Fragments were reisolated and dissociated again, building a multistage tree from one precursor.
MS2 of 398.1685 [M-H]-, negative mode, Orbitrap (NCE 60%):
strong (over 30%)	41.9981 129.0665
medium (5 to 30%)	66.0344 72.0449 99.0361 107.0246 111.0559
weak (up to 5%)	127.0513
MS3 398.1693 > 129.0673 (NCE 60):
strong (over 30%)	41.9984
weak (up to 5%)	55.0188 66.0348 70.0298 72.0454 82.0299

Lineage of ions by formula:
C19H23F3N3O3- -(C14H14F3NO)-> C5H9N2O2-
What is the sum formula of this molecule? C19H24F3N3O3
SMILES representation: CC(=O)N1CC(O)CC1C(=O)NC1CN(CC(F)(F)F)CC1c1ccccc1
